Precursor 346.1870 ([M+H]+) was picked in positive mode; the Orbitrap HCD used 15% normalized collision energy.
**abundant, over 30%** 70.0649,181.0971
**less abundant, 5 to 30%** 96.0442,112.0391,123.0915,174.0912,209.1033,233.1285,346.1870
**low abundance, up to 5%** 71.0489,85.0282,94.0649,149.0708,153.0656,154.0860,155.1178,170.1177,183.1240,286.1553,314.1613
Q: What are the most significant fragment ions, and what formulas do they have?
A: 314.1613 C16H20N5O2+, 233.1285 C13H17N2O2+, 209.1033 C9H13N4O2+, 181.0971 C9H13N2O2+, 174.0912 C11H12NO+, 96.0442 C5H6NO+, 94.0649 C6H8N+, 70.0649 C4H8N+
Q: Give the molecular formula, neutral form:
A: C17H23N5O3
Q: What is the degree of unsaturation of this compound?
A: 9
Q: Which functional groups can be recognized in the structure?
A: methoxy; urea; benzene ring; pyrrolidine
Q: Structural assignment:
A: CCOc1ccccc1NC(=O)N1CCC(n2cc(COC)nn2)C1
